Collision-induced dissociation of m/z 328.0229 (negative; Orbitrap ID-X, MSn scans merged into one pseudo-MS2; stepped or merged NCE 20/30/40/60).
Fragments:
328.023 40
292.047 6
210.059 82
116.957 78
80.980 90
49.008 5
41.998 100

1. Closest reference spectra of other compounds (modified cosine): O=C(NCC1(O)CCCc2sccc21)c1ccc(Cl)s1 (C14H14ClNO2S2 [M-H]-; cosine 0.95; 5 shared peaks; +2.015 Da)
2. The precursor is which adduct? [M-H]-
3. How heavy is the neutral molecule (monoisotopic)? 329.0311
4. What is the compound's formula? C14H16ClNO2S2
5. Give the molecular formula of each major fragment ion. 210.059 C10H12NO2S-, 80.980 C4HS-, 41.998 CNO-
6. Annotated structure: OCCC(CCNC(=O)c1ccc(Cl)s1)c1cccs1
